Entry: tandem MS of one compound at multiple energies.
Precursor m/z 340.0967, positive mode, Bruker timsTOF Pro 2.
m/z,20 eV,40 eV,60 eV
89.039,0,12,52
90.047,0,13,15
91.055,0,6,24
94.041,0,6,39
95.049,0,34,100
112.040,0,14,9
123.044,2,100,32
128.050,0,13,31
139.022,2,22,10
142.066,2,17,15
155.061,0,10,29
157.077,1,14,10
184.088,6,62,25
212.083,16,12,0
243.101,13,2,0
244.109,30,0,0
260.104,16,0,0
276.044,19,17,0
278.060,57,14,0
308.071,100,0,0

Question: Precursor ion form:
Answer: [M+H]+
Question: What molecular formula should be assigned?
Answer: C14H17N3O5S
Question: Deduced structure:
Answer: COCc1cccc(S(=O)(=O)Nc2cc(C(=O)OC)nn2C)c1
